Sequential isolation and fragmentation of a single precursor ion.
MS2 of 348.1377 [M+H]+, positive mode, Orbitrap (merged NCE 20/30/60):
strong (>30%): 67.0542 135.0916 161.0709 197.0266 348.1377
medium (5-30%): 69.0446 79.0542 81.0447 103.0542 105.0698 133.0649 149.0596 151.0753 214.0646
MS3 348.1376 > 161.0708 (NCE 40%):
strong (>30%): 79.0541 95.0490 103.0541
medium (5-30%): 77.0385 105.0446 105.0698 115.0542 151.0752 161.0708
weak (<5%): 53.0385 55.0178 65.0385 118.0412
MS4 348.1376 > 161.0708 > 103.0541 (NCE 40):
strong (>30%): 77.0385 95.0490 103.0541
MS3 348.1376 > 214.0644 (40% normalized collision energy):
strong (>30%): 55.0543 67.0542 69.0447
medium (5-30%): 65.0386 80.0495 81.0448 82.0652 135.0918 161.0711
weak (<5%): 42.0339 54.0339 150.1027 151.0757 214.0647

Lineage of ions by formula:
C17H22N3O3S+ -(C9H10O)-> C8H12N3O2S+
{"formula": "C17H21N3O3S", "smiles": "CC1Cc2cc(S(=O)(=O)NC3CC(Cn4cccn4)C3)ccc2O1"}
